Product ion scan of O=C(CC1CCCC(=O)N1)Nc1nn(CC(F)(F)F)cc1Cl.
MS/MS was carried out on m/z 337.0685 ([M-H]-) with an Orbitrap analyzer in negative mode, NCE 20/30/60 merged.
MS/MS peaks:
strong (>30%): 114.994 198.004 [C5H4ClF3N3-] 317.062 [C12H12ClF2N4O2-] 337.068 [C12H13ClF3N4O2-]
medium (5-30%): 96.045 [C5H6NO-] 122.015 141.981 [C4HClN3O-] 155.082 [C7H11N2O2-] 157.992 [C5H2ClFN3-] 177.998 [C5H3ClF2N3-] 180.077 206.972
